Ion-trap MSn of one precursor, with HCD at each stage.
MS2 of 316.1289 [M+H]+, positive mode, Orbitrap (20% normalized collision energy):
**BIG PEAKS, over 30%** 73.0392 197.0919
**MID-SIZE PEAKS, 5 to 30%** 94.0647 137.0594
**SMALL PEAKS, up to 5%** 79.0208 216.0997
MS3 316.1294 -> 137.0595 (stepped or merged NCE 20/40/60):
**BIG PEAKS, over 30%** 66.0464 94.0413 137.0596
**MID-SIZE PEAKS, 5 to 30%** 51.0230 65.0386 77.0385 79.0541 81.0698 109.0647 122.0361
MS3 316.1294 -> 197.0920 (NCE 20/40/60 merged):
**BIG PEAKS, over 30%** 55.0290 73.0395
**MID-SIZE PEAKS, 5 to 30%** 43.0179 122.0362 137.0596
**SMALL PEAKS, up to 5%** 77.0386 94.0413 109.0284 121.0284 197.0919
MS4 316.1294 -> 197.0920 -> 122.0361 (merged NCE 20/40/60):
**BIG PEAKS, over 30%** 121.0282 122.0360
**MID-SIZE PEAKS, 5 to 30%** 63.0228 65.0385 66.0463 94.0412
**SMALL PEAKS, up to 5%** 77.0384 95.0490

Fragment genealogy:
C16H18N3O4+ -(C8H9N3O2)-> C8H9O2+
C16H18N3O4+ -(C7H5NO)-> C9H13N2O3+ -(C2H7N2O)-> C7H6O2+
Molecular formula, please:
C16H17N3O4
Give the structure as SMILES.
C(=O)(COc1ccccc1OC)NNC(=O)Nc1ccccc1
